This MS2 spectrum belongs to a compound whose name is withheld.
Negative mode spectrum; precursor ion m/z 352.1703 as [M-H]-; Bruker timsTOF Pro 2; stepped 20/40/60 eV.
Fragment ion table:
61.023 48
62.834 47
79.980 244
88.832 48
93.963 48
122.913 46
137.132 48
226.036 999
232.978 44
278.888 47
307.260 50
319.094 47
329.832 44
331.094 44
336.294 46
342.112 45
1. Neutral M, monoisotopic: 353.1773
2. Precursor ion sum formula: C17H26N3O3S-
3. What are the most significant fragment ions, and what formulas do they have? 79.980 H2NO2S-
4. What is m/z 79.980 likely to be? H2NO2S-
5. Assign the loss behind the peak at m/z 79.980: C17H24N2O
6. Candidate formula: C17H27N3O3S
7. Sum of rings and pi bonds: 6
8. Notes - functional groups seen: sulfonamide; urea; benzene ring; long alkyl chain
9. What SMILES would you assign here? CC(NC(=O)NC1CCCCCCC1)c1cccc(S(N)(=O)=O)c1
